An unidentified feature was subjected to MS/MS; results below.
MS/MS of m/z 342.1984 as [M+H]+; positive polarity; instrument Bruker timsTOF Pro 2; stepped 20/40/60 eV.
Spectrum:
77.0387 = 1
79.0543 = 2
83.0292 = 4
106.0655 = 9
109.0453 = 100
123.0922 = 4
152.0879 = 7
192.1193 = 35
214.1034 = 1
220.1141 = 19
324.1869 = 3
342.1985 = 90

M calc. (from [M+H]+): 342.1984 - 1.0073 = 341.1911 Da
Formula: C20H24FN3O, +2.3 ppm, RDBE 10 (one of 30 candidates at 10 ppm).
Working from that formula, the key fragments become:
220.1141 C13H15FNO+, loss of C7H10N2
192.1193 C12H15FN+, loss of C8H10N2O
152.0879 C9H11FN+, loss of C11H14N2O
109.0453 C7H6F+, loss of C13H19N3O; fluorobenzyl
106.0655 C7H8N+, loss of C13H17FN2O
Taken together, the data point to Cc1cccc(CNC(=O)C2CCCN(Cc3cccc(F)c3)C2)n1 (C20H24FN3O).
